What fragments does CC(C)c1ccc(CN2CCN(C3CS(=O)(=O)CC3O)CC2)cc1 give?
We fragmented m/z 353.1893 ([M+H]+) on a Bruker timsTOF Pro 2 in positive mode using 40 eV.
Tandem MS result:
mz	Height
91.0547	7
105.0703	34
117.0703	3
118.0779	4
131.0857	4
133.1016	100
Ion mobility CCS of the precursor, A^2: 191.2
